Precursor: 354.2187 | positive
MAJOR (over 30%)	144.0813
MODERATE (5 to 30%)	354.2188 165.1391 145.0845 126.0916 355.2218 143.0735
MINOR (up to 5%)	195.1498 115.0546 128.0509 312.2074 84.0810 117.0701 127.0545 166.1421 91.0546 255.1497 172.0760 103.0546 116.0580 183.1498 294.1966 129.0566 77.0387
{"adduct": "[M+H]+", "formula": "C21H27N3O2", "fragments": "195.1498 C11H19N2O+; 165.1391 C10H17N2+; 144.0813 C10H10N+; 143.0735 C10H9N+; 126.0916 C7H12NO+", "groups": "amide; benzene ring; indole; pyrrolidine", "smiles": "CC(=O)N(CC1CCCN1C(=O)Cn1c(C)cc2ccccc21)C1CC1", "instrument": "Bruker timsTOF Pro 2", "collision_energy": "20/40/60 eV combined", "ccs": "183.5"}
